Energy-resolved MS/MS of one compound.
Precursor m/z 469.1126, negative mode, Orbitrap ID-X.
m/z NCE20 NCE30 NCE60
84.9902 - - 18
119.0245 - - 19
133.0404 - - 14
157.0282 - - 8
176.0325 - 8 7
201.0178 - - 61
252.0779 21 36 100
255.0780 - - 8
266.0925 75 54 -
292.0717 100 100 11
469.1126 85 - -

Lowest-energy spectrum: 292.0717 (C16H10N3O3-) on top. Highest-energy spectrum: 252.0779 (C14H10N3O2-) on top.
ADDUCT: [M-H]-
FRAGMENTS: 292.0717 C16H10N3O3-, 266.0925 C15H12N3O2-, 252.0779 C14H10N3O2-, 201.0178 C9H4F3O2-, 84.9902 CF3O-
FORMULA: C23H17F3N4O4
SMILES: O=C(Cn1c(=O)n(Cc2ccccc2)c(=O)c2ncccc21)Nc1ccc(OC(F)(F)F)cc1
NAME: 2-{3-benzyl-2,4-dioxo-1H,2H,3H,4H-pyrido[3,2-d]pyrimidin-1-yl}-N-[4-(trifluoromethoxy)phenyl]acetamide
